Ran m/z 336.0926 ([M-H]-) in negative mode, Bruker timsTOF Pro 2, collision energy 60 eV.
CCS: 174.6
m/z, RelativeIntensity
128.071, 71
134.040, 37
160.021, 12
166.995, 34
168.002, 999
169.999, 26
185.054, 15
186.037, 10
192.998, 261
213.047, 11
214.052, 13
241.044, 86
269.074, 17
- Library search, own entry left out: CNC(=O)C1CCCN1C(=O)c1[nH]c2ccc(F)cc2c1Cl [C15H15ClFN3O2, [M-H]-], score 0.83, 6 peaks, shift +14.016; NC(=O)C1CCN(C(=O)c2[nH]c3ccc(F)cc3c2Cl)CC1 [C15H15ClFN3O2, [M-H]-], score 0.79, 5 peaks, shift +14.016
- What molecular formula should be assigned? C16H17ClFN3O2
- Fragment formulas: 192.998 C9H3ClFN2-; 168.002 C8H4ClFN-; 134.040 C8H5FN-
- Product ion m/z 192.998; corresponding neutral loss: C7H13NO2
- Elucidated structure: c1(F)ccc2[nH]c(C(=O)N3CCCCC3C(=O)NC)c(Cl)c2c1
- Record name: 1-(3-chloro-5-fluoro-1H-indole-2-carbonyl)-N-methylpiperidine-2-carboxamide
